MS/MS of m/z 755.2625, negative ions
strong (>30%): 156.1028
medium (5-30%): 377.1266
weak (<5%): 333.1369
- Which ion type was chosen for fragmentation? [2M-H]-
- How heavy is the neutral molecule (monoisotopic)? 378.1346
- Molecular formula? C19H23ClN2O4
- Precursor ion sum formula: C38H45Cl2N4O8-
- Unsaturation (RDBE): 9
- Name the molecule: 3-{1-[1-(4-chlorophenyl)-2-oxopyrrolidine-3-carbonyl]piperidin-3-yl}propanoic acid
- Can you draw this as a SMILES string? O=C(O)CCC1CCCN(C(=O)C2CCN(c3ccc(Cl)cc3)C2=O)C1
- Instrument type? Bruker timsTOF Pro 2
- CE: 60 eV
- Collision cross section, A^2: 262.2
